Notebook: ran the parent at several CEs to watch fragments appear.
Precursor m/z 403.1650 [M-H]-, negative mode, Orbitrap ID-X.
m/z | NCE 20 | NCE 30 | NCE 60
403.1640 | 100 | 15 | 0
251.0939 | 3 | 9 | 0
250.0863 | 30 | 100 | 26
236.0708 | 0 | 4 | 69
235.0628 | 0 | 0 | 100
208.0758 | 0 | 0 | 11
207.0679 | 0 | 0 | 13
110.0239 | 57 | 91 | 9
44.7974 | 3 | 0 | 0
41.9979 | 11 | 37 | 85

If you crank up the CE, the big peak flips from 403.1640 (C24H23N2O4-) to 235.0628 (C15H9NO2-).
Fragments: 250.0863 C16H12NO2-, 236.0708 C15H10NO2-, 235.0628 C15H9NO2-, 208.0758 C14H10NO-, 110.0239 C5H4NO2-, 41.9979 CNO-
Formula: C24H24N2O4
Smiles: CCOc1ccc(C(CNC(=O)c2ccco2)c2c[nH]c3ccccc23)cc1OC
